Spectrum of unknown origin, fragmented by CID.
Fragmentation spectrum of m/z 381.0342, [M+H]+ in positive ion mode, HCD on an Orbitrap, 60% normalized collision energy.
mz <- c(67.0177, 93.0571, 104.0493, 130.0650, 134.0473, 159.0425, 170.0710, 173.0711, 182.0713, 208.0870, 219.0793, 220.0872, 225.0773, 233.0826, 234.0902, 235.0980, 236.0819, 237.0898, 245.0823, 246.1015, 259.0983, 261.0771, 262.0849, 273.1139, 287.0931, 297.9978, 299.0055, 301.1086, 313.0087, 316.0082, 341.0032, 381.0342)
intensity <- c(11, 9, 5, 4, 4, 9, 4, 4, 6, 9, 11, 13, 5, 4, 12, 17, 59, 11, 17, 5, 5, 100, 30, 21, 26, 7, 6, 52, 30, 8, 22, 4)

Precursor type [M+H]+; M(neutral) = 381.0342 - 1.0073 = 380.0269 Da.
Elemental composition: C18H13BrN4O, -0.9 ppm, RDBE 14.
Candidate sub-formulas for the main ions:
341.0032 C15H10BrN4O+, loss of C3H4
313.0087 C14H10BrN4+, loss of C4H4O
301.1086 C18H13N4O+, loss of hydrogen bromide (BrH)
287.0931 C17H11N4O+, loss of CH3Br
273.1139 C17H13N4+, loss of CHBrO
262.0849 C15H10N4O+, loss of C3H4Br
261.0771 C15H9N4O+, loss of C3H5Br
245.0823 C15H9N4+, loss of C3H5BrO
235.0980 C14H11N4+, loss of C4H3BrO
Substructure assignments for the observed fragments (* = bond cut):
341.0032 *C(=O)Nc1ccc2ncnc(Nc3cccc(Br)c3)c2c1
313.0087 *Nc1ccc2ncnc(Nc3cccc(Br)c3)c2c1
301.1086 *c1cccc(Nc2ncnc3ccc(NC(=O)C#CC)cc23)c1
287.0931 *C#CC(=O)Nc1ccc2ncnc(Nc3cccc(*)c3)c2c1
The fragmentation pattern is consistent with c12cc(NC(=O)C#CC)ccc1ncnc2Nc1cccc(Br)c1, formula C18H13BrN4O.
Ontology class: Diazanaphthalenes / Benzodiazines
